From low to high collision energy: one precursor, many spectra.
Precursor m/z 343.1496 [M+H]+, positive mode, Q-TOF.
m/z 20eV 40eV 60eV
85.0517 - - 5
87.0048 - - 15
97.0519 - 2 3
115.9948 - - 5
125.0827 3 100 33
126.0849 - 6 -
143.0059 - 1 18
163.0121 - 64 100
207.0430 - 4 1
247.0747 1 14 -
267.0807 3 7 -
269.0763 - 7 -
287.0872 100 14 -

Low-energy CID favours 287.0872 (C10H10F3N6O+), whereas high-energy CID favours 163.0121 (C5H2F3N2O+).
1. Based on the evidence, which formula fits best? C14H17F3N6O
2. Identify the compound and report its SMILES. C1CC1n1cnnc1NC(=O)c1cnn(C(C)(C)C)c1C(F)(F)F
